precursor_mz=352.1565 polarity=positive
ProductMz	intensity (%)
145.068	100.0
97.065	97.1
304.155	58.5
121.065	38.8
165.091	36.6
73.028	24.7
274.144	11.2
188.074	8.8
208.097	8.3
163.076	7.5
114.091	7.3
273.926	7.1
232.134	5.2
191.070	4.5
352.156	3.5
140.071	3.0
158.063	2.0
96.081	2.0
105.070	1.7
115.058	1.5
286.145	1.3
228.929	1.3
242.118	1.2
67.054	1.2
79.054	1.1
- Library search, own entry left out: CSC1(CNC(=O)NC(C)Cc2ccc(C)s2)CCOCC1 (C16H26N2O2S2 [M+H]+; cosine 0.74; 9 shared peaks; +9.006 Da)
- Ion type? [M+H]+
- Uncharged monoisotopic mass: 351.1504
- Provide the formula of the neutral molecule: C18H25NO4S
- Elemental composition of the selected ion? C18H26NO4S+
- Interpreted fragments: 304.155 C17H22NO4+; 145.068 C7H13OS+; 97.065 C6H9O+
- Which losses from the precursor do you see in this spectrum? CH4S (methanethiol) to 304.155
- Translate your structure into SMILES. CSC1(CNC(=O)C2OCCOC2c2ccccc2)CCOCC1
- Instrument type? Orbitrap ID-X
- Which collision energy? 20% (normalized)
